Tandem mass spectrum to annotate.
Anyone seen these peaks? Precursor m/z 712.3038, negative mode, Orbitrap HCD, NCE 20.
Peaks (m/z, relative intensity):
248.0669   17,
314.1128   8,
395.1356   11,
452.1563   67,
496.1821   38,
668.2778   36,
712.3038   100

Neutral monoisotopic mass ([M-H]-): 712.3038 + 1.0073 = 713.3111 Da
Formula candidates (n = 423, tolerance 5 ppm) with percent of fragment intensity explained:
C33H52N3O10PS 0.0 ppm, 100%
C42H41F2N7S -0.2 ppm, 100%
C25H48N9O13P +0.2 ppm, 94%
C32H43N9O10 -3.1 ppm, 100%
Tie-break: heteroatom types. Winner C32H43N9O10 (-3.1 ppm, RDBE 16); runner-up C42H41F2N7S needs more element kinds.
Going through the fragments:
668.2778 C30H38N9O9-, loss of C2H4O
496.1821 C24H26N5O7-, loss of C8H16N4O3
395.1356 C20H19N4O5-, loss of C12H23N5O5
248.0669 C11H10N3O4-, loss of C21H32N6O6
Explained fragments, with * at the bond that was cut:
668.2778 *C(NC(=O)C(CCC(=O)O)NC(=O)C(CCCN=C(N)N)NC(C)=O)C(=O)NC(Cc1ccccc1)C(=O)Nc1ccc([N+](=O)[O-])cc1
395.1356 *C(=O)NC(C(=O)NC(Cc1ccccc1)C(=O)Nc1ccc([N+](=O)[O-])cc1)C(*)C
Structure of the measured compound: RETF, C32H43N9O10, CC(=O)NC(CCCN=C(N)N)C(=O)NC(CCC(=O)O)C(=O)NC(C(=O)NC(Cc1ccccc1)C(=O)Nc1ccc([N+](=O)[O-])cc1)C(C)O.
